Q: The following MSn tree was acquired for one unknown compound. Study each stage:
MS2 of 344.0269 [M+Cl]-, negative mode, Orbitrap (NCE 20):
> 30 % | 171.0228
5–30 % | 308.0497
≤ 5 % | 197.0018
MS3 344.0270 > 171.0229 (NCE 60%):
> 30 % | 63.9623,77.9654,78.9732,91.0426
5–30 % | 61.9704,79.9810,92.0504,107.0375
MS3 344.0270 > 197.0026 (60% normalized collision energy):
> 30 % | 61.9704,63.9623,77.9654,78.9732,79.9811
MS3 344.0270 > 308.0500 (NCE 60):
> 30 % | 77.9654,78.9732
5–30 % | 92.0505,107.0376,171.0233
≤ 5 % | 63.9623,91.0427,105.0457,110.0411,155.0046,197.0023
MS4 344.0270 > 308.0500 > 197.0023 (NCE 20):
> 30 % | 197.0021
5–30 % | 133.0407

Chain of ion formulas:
C13H12ClFN3O3S- -(C6H7ClFN)-> C7H5N2O3S-
C13H12ClFN3O3S- -(ClH)-> C13H11FN3O3S- -(C6H6FN)-> C7H5N2O3S-
{"formula": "C13H12FN3O3S", "smiles": "NS(=O)(=O)c1ccc(NC(=O)Nc2ccc(F)cc2)cc1"}
